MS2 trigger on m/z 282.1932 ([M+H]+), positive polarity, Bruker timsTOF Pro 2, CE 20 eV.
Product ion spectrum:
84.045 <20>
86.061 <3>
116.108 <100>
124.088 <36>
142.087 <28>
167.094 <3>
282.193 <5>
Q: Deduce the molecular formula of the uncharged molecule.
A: C13H23N5O2
Q: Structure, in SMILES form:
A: C(C)n1nc(C)c(CNC(=O)N2CCCOCC2C)n1
Q: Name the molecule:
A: N-[(2-ethyl-5-methyl-2H-1,2,3-triazol-4-yl)methyl]-3-methyl-1,4-oxazepane-4-carboxamide
